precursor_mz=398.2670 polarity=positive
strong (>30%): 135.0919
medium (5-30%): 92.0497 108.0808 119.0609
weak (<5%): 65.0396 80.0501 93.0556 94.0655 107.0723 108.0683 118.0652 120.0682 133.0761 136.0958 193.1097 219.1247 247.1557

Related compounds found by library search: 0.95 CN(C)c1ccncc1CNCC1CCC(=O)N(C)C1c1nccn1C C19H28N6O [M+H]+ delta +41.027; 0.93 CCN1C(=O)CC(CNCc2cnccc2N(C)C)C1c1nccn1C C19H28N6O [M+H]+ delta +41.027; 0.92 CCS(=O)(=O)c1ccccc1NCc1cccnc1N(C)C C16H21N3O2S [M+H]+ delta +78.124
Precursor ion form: [M+H]+
Determine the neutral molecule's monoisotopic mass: 397.2590
Formula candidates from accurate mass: C21H31N7O (+1.8 ppm), C21H39N3S2 (+3.0 ppm), C17H39N3O5S (-3.3 ppm); 36 CHNOPSFCl formulas within 10 ppm
Proposed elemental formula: C21H31N7O
Total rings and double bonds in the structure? 10
SMILES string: CN(C)c1ccncc1CNC1CCCN(c2cc(N3CCOCC3)ncn2)C1
Instrument: Bruker timsTOF Pro 2
CE: 60 eV
CCS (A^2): 194.4
